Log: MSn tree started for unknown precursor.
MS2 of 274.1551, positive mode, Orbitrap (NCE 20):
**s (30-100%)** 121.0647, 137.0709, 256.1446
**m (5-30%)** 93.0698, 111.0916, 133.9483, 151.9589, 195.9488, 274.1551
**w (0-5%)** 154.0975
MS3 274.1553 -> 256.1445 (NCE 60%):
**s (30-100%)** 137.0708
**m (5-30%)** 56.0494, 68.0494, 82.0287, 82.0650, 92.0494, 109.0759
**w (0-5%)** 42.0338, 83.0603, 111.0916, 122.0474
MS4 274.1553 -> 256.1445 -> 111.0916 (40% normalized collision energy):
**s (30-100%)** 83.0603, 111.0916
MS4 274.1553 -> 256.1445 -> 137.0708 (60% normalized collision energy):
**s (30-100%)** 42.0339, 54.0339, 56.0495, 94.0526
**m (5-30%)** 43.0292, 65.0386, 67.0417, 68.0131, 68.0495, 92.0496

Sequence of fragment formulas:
C15H20N3O2+ -(H2O)-> C15H18N3O+ -(C9H7NO)-> C6H11N2+
C15H20N3O2+ -(H2O)-> C15H18N3O+ -(C8H9N)-> C7H9N2O+
adduct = [M+H]+
formula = C15H19N3O2
smiles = CCc1nn(C)cc1C(=O)NCc1ccc(CO)cc1
